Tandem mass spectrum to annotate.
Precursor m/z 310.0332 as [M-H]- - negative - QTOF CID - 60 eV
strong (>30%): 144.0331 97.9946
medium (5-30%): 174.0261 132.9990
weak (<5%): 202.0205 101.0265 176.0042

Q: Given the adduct [M-H]-, what is the neutral mass? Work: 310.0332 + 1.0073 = 311.0405 Da.
Elemental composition C12H13N3O3S2 (+2.1 ppm, RDBE 8), picked from 72 formulas within 10 ppm.
Breaking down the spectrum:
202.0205 C10H6N2OS-, loss of C2H6NO2S
97.9946 C3H2N2S-, loss of C9H10NO3S
Fragment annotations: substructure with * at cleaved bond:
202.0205 *c1ccc(C(=O)Nc2nccs2)cc1
97.9946 *Nc1nccs1
All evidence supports C12H13N3O3S2 with the connectivity CN(C)S(=O)(=O)c1ccc(C(=O)Nc2nccs2)cc1.
